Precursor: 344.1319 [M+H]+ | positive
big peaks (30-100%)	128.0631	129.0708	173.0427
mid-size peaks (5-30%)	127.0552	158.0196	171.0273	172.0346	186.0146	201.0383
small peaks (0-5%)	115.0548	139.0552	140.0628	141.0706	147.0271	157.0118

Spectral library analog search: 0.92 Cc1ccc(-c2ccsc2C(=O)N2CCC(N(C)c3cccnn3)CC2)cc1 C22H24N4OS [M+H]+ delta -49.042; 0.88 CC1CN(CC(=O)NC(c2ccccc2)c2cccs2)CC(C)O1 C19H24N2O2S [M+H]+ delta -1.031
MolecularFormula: C19H21NO3S
Can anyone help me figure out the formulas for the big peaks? 201.0383 C12H9OS+; 186.0146 C11H6OS+; 173.0427 C11H9S+; 172.0346 C11H8S+; 171.0273 C11H7S+; 158.0196 C10H6S+
What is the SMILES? COC(=O)C1CCN(C(=O)c2sccc2-c2ccc(C)cc2)CC1
Common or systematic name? methyl 1-[3-(4-methylphenyl)thiophene-2-carbonyl]piperidine-4-carboxylate
Instrument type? Bruker timsTOF Pro 2
Energy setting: 60 eV
Collision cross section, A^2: 178.7
